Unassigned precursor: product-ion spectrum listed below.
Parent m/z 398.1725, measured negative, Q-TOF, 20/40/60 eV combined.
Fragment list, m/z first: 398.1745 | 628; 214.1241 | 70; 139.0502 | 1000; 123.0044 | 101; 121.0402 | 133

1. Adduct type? [M-H]-
2. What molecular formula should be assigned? C21H25N3O5
3. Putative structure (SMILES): O=C(O)c1cccc(C(=O)NC2(c3noc(C4CCCO4)n3)CCCCCC2)c1
